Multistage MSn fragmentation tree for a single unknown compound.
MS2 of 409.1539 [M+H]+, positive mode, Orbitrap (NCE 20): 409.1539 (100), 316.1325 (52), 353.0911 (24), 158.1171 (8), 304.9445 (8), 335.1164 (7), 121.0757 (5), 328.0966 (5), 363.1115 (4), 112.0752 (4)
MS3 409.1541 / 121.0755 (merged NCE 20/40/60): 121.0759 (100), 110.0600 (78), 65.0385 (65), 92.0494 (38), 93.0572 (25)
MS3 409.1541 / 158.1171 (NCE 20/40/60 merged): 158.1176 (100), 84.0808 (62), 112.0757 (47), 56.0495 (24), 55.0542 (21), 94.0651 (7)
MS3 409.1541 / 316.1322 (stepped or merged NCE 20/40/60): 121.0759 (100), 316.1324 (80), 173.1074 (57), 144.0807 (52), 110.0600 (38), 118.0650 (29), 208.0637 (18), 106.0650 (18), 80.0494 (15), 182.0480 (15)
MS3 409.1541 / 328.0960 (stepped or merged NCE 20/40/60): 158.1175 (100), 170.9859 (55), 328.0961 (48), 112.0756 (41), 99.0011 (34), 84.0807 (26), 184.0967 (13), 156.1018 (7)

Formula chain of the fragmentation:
C18H25N4O5S+, minus C10H9N3O3S gives C8H16NO2+
Q: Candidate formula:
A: C18H24N4O5S
Q: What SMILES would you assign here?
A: CCCCn1c(=O)[nH]c2c(C(=O)N3CCC(C(=O)OCC)CC3)snc2c1=O
